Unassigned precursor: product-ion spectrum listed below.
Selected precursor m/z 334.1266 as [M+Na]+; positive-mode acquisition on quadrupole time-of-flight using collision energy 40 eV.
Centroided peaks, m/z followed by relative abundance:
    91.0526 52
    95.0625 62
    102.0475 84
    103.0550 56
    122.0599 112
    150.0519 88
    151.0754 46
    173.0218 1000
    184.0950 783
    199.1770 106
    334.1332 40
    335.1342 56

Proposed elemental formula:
C15H21NO6
Connectivity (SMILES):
COc1cccc(C(=O)NCC2(OCCO)CCOC2)c1O
